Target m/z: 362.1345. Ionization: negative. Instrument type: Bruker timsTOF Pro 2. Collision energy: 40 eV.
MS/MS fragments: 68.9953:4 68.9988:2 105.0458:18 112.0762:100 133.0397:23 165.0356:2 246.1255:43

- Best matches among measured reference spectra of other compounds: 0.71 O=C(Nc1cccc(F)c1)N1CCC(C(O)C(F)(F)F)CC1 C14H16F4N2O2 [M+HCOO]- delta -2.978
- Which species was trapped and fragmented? [M+HCOO]-
- Formula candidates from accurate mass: C9H16FN9O3 (+0.9 ppm), C14H18F3N3O2 (+3.7 ppm), C10H25Cl2N5O2 (-7.0 ppm), C11H19N5O6 (+8.7 ppm); 40 CHNOPSFCl formulas within 10 ppm
- So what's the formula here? C14H18F3N3O2
- Main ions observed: 133.0397 C7H5N2O-, 112.0762 C6H10NO-, 105.0458 C6H5N2-, 68.9953 CF3-
- Substructure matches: alcohol; urea; pyridine; piperidine; trifluoromethyl
- Elucidated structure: O=C(NCc1cccnc1)N1CCC(C(O)C(F)(F)F)CC1
